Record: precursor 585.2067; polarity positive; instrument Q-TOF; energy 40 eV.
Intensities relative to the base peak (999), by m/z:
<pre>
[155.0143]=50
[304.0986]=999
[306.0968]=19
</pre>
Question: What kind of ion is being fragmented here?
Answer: [2M+Na]+
Question: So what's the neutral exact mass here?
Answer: 281.1086
Question: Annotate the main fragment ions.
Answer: 304.0986 C14H19NNaO3S+; 155.0143 C5H8NaO2S+
Question: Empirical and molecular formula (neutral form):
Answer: C14H19NO3S
Question: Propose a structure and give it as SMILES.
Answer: Cc1ccc(C(=O)N(C)C2(C)CCS(=O)(=O)C2)cc1
